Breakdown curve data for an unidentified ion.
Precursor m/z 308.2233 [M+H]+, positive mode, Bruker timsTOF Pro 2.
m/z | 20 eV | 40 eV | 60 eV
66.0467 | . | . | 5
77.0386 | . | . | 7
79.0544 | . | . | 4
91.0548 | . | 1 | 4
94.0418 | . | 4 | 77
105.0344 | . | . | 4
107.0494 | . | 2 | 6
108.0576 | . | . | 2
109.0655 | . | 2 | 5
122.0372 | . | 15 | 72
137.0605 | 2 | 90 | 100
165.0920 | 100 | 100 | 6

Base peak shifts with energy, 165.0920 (C10H13O2+) first, then 137.0605 (C8H9O2+) at the top of the ramp.
1. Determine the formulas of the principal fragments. 165.0920 C10H13O2+, 137.0605 C8H9O2+, 122.0372 C7H6O2+, 94.0418 C6H6O+
2. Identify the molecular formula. C18H29NO3
3. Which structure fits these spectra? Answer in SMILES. CCOc1cc(CNCC2CCOC2C(C)C)ccc1OC
